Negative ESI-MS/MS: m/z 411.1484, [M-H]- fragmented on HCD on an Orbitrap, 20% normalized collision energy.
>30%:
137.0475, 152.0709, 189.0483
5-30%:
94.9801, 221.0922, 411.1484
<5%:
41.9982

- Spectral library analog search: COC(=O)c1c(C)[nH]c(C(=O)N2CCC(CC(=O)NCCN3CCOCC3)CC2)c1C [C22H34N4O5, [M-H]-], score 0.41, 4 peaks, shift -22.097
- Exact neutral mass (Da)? 412.1569
- Suggest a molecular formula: C21H24N4O3S
- Top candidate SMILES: COc1cccc(NC(=O)NCCn2nc(-c3ccsc3)cc2C2CC2)c1OC
